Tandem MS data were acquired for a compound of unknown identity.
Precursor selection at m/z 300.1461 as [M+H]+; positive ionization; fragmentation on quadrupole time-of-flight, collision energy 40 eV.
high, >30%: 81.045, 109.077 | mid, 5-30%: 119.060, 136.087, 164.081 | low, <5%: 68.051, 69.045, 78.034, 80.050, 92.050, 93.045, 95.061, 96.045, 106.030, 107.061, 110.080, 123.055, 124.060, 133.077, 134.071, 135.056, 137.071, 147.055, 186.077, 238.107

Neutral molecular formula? C15H17N5O2
Translate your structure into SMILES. CCn1cc(CC(=O)Nc2cn(C)nc2-c2ccco2)cn1
Known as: 2-(1-ethyl-1H-pyrazol-4-yl)-N-[3-(furan-2-yl)-1-methyl-1H-pyrazol-4-yl]acetamide
